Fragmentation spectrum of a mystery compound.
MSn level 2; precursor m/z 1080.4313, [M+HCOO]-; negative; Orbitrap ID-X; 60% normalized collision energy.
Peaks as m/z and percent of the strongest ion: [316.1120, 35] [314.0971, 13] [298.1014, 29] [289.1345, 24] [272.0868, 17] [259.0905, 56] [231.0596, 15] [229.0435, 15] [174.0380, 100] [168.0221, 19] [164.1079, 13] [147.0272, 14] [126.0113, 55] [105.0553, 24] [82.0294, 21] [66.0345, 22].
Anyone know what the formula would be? C55H66ClN7O9S. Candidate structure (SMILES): CC(=O)N1c2ccc(-c3ccc(C(=O)NCCOCCOCCOCC(=O)NC(C(=O)N4CC(O)CC4C(=O)NCc4ccc(-c5scnc5C)cc4)C(C)(C)C)cc3)cc2C(Nc2ccc(Cl)cc2)CC1C. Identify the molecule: MZP-54.
